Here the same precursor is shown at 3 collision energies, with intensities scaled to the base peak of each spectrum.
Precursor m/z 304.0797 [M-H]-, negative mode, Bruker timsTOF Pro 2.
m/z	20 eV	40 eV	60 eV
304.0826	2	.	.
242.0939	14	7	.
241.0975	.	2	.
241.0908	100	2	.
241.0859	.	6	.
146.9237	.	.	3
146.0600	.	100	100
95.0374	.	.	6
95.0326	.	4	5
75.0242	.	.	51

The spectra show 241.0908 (C15H12FNO-) as the strongest signal at low energy, with 146.0600 (C9H8NO-) taking its place at high energy.
- Best-fit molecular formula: C16H16FNO2S
- Write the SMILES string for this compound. c1ccc(CS(C)=O)c(C)c1NC(=O)c1cccc(F)c1
